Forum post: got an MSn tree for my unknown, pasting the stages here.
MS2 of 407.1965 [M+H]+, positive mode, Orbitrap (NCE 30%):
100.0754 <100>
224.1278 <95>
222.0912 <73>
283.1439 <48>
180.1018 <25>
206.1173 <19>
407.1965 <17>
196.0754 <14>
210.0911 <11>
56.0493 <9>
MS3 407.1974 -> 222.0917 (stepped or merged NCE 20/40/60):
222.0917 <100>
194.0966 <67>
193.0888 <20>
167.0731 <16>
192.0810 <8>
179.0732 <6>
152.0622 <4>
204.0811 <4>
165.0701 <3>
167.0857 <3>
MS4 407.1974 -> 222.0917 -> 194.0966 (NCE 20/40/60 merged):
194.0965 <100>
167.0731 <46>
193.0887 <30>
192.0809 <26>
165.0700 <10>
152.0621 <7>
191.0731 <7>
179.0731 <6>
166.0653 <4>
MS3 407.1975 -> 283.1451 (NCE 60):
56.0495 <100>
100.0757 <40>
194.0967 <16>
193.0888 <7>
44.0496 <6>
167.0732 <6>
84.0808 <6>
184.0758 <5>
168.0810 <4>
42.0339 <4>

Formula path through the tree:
C24H27N2O4+ -(C9H15NO3)-> C15H12NO+ -(CO)-> C14H12N+
C24H27N2O4+ -(C7H8O2)-> C17H19N2O2+
Neutral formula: C24H26N2O4. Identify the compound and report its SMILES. COc1ccccc1OCCNCC(O)COc1cccc2[nH]c3ccccc3c12. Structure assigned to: carvedilol.
